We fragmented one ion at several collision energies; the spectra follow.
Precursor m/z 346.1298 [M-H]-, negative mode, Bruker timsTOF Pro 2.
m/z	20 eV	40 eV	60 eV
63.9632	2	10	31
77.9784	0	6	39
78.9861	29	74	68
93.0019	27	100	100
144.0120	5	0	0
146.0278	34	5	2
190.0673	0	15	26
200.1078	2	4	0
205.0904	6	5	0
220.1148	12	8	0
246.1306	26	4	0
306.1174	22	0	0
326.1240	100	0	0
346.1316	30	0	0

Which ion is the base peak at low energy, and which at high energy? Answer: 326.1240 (C16H21FNO3S-) and 93.0019 (C2H5O2S-), respectively.
Question: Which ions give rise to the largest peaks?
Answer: 326.1240 C16H21FNO3S-; 306.1174 C16H20NO3S-; 220.1148 C13H15FNO-; 190.0673 C11H9FNO-; 146.0278 C5H8NO2S-; 93.0019 C2H5O2S-; 78.9861 CH3O2S-; 77.9784 CH2O2S-
Question: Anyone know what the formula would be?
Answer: C16H23F2NO3S
Question: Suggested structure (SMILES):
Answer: CC(C)(C)C(NC(=O)CCCS(C)(=O)=O)c1ccc(F)cc1F
